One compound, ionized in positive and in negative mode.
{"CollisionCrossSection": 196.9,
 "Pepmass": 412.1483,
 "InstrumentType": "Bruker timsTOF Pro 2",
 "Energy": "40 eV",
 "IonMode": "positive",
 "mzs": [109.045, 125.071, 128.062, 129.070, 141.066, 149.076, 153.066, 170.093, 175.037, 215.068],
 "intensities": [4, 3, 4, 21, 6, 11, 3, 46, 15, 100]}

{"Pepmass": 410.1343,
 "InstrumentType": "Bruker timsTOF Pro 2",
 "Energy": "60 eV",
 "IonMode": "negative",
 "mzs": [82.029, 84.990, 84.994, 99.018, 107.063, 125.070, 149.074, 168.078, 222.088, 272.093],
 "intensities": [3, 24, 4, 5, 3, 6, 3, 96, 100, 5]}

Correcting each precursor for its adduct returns 411.1410 from 412.1483 as [M+H]+, 411.1416 from 410.1343 as [M-H]-.
Best-fit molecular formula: C19H20F3N3O4. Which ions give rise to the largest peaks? from the [M-H]- precursor, 222.088 C10H12N3O3-; 168.078 C7H10N3O2-; 84.990 CF3O-. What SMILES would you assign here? O=C1NC(=O)C2(CCCN(C(=O)C3CC(c4ccc(OC(F)(F)F)cc4)C3)C2)N1.
